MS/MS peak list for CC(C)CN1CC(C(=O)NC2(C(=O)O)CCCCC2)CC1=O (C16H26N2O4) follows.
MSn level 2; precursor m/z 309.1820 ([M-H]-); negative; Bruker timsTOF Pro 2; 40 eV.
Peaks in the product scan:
LARGE (above 30% of base peak): 142.0875 [C7H12NO2-]; 152.1083 [C9H14NO-]; 180.1030 [C10H14NO2-] | MEDIUM (5-30%): 154.0871 [C8H12NO2-]; 166.0870 [C9H12NO2-]; 166.1249 [C10H16NO-]; 265.1917 [C15H25N2O2-] | SMALL (below 5%): 263.1783 [C15H23N2O2-]
CCS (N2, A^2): 184.3
